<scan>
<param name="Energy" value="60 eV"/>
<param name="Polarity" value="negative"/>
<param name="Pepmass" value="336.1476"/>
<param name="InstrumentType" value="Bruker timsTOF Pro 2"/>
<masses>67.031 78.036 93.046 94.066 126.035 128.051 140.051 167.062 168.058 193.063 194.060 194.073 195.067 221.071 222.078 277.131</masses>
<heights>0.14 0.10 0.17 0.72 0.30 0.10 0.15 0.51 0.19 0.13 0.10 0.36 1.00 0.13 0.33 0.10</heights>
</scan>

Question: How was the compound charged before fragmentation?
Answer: [M-H]-
Question: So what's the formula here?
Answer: C18H19N5O2
Question: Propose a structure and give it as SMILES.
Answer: c1(C(=O)O)cc(C=Cc2ccnn2CC2CC2)nc2c1c(C)nn2C
Question: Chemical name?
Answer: 6-{2-[1-(cyclopropylmethyl)-1H-pyrazol-5-yl]ethenyl}-1,3-dimethyl-1H-pyrazolo[3,4-b]pyridine-4-carboxylic acid
